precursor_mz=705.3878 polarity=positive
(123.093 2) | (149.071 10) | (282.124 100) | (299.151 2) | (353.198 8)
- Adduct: [2M+H]+
- Which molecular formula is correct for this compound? C20H24N4O2
- Proposed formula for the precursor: C40H49N8O4+
- Annotate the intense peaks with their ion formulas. 353.198 C20H25N4O2+; 282.124 C16H16N3O2+; 149.071 C8H9N2O+
- Translate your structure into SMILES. Cc1ccc(C(=O)NCC2CC2)cc1NC(=O)c1cnn2c1CCCC2
- Assigned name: N-{5-[(cyclopropylmethyl)carbamoyl]-2-methylphenyl}-4H,5H,6H,7H-pyrazolo[1,5-a]pyridine-3-carboxamide
- Instrument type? Bruker timsTOF Pro 2
- Which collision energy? 60 eV
- CCS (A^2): 263.5
